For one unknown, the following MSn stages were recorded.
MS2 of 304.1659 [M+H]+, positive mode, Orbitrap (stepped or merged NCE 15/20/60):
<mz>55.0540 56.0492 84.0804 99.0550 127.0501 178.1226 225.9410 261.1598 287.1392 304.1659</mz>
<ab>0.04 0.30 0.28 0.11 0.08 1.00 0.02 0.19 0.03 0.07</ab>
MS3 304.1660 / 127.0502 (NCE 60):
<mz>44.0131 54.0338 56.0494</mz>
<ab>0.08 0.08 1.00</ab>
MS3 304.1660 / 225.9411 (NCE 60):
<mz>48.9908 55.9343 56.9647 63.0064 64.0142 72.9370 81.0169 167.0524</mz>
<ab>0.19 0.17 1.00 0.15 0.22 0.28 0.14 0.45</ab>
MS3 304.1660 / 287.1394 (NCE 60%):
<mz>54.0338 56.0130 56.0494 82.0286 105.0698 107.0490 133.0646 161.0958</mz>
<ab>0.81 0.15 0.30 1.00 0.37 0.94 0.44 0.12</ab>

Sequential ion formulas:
C16H22N3O3+, minus C11H15NO gives C5H7N2O2+
C16H22N3O3+, minus H3N gives C16H19N2O3+
Molecular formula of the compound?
C16H21N3O3
Putative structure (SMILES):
NC(=O)NC1(C(=O)N2CCC(c3ccc(O)cc3)CC2)CC1
